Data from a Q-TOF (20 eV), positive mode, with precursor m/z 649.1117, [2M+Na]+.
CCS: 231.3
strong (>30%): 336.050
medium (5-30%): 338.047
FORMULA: C14H16FNO2S2
FRAGMENTS: 336.050 C14H16FNNaO2S2+
